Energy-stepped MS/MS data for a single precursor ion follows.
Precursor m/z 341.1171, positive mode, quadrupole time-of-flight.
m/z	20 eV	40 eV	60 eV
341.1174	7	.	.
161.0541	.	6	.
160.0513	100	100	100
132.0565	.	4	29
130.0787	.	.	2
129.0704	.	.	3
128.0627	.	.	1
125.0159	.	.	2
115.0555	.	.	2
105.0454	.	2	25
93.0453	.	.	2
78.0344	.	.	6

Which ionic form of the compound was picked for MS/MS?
[M+H]+
Which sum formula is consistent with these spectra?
C18H17ClN4O
What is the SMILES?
Cc1ccn2ncc(C(=O)NC3CC(c4cccc(Cl)c4)C3)c2n1
